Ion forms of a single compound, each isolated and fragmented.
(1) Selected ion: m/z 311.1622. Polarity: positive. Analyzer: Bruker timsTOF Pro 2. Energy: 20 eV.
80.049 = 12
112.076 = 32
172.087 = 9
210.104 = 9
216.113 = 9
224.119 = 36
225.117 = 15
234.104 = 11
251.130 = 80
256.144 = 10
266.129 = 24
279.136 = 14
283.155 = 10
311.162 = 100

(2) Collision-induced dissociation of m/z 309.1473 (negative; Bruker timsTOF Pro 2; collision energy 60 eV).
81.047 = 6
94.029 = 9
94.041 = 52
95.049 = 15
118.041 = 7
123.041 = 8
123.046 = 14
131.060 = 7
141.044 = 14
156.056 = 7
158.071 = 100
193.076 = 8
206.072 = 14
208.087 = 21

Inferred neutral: 310.1549 from 311.1622 as [M+H]+; 310.1546 from 309.1473 as [M-H]-
{"formula": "C16H18N6O", "fragments": "from the [M+H]+ precursor, 279.136 C15H15N6+; 224.119 C14H14N3+; 216.113 C12H14N3O+; 210.104 C13H12N3+; 80.049 C5H6N+", "smiles": "COC1CN(c2nc3c(cc2C#N)CCC3)CC1c1c[nH]nn1"}
